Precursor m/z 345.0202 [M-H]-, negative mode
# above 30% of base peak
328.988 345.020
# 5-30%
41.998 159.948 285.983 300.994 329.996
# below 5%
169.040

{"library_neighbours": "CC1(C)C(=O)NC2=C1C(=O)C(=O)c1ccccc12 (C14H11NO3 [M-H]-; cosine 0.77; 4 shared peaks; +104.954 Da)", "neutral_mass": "346.0276", "formula": "C17H12Cl2N2O2", "fragments": "329.996 C16H8Cl2N2O2-, 328.988 C16H7Cl2N2O2-, 300.994 C15H7Cl2N2O-, 169.040 C10H5N2O-, 159.948 C6H2Cl2O-, 41.998 CNO-", "neutral_losses": "CH3 (a methyl radical) to 329.996", "smiles": "c1ccc2c(NC(=O)c3cc(Cl)c(OC)c(Cl)c3)cccc2n1", "instrument": "Orbitrap ID-X", "collision_energy": "NCE 20/45/60 merged"}
